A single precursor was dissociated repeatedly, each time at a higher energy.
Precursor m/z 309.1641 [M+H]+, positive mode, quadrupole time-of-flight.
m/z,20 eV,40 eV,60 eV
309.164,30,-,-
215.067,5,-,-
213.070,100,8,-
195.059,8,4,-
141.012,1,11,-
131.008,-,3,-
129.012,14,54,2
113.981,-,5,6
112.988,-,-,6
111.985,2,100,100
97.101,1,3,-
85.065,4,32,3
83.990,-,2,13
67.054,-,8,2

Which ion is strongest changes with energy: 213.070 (C9H13N2O2S+) at the low end, 111.985 (C4H2NOS+) at the high end.
{"fragments": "213.070 C9H13N2O2S+, 141.012 C5H5N2OS+, 129.012 C4H5N2OS+, 111.985 C4H2NOS+, 85.065 C5H9O+, 83.990 C3H2NS+", "formula": "C16H24N2O2S", "smiles": "CC1CCC(N(CC2CCCO2)C(=O)c2cscn2)CC1", "name": "N-(4-methylcyclohexyl)-N-[(oxolan-2-yl)methyl]-1,3-thiazole-4-carboxamide"}
